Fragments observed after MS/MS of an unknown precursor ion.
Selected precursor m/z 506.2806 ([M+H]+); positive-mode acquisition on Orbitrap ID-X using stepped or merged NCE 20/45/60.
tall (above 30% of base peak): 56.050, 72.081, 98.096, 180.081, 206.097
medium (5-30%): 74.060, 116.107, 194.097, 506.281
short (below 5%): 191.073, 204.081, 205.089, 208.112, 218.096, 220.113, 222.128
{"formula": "C33H35N3O2", "smiles": "CC(C)NCC(O)COC(Cn1c2ccccc2c2ccccc21)Cn1c2ccccc2c2ccccc21"}
